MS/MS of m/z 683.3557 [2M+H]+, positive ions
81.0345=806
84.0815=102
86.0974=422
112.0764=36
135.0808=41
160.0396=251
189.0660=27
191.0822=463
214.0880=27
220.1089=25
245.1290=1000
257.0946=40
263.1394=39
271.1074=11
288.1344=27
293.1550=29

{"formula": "C19H23N3O3", "fragments": "245.1290 C14H17N2O2+; 191.0822 C10H11N2O2+; 160.0396 C9H6NO2+; 112.0764 C6H10NO+; 86.0974 C5H12N+; 84.0815 C5H10N+; 81.0345 C5H5O+", "smiles": "CN(C(=O)NCc1cccc(C(=O)NCc2ccco2)c1)C1CCC1", "instrument": "Bruker timsTOF Pro 2", "collision_energy": "60 eV", "ccs": "249.1"}
